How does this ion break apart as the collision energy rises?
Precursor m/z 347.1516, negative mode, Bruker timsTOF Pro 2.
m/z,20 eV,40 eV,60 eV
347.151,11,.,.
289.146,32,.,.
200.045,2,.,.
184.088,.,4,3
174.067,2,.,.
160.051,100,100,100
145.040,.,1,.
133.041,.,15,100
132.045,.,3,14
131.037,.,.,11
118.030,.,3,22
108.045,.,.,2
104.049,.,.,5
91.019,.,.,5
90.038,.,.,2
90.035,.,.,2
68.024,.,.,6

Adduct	[M-H]-
Fragments	289.146 C18H17N4-; 160.051 C8H6N3O-; 132.045 C8H6NO-; 118.030 C7H4NO-
Formula	C20H20N4O2
Smiles	O=C(COc1cccc(-n2cncn2)c1)NC(c1ccccc1)C1CC1
Name	N-[cyclopropyl(phenyl)methyl]-2-[3-(1H-1,2,4-triazol-1-yl)phenoxy]acetamide
